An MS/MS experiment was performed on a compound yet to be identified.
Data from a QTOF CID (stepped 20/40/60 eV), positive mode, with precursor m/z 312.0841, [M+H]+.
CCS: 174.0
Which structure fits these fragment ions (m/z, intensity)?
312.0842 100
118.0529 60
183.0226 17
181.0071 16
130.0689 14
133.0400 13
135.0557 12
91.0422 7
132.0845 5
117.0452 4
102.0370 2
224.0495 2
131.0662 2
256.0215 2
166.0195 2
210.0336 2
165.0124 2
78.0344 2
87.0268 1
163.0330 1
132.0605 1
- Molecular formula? C13H17N3O2S2
- Give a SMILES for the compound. CC1SCCN(S(=O)(=O)c2c[nH]c3ncccc23)C1C
